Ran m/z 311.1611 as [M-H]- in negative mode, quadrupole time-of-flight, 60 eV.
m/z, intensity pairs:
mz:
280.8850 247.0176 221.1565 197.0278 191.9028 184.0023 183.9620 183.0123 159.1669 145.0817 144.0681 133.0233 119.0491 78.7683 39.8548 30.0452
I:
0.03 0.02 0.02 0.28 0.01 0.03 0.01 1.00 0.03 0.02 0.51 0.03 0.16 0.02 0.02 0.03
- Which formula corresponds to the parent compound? C15H24N2O5
- Give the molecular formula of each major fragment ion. 144.0681 C6H10NO3-
- m/z 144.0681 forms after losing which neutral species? C9H13NO2
- Rings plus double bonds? 5
- SMILES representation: O=C(O)CC1COCCN1C(=O)CN1CCCCCCC1=O
